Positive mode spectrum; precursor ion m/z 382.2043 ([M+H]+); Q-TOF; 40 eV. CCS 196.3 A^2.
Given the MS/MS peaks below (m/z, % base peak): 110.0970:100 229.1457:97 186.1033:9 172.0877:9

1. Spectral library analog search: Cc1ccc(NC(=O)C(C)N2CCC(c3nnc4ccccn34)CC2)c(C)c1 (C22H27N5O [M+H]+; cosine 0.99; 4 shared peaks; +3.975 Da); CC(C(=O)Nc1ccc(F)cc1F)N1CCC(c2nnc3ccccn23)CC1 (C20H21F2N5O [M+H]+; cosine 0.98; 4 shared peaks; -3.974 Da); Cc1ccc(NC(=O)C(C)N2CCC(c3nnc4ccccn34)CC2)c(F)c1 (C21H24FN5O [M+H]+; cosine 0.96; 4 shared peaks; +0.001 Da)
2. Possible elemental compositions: C21H24FN5O (+1.4 ppm), C13H28F5N5S (-4.0 ppm), C24H23N5 (+4.4 ppm), C19H34Cl2FNO (-8.2 ppm); 51 CHNOPSFCl formulas within 10 ppm
3. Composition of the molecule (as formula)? C21H24FN5O
4. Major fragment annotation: 110.0970 C7H12N+
5. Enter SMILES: Cc1ccc(NC(=O)C(C)N2CCC(c3nnc4ccccn34)CC2)cc1F
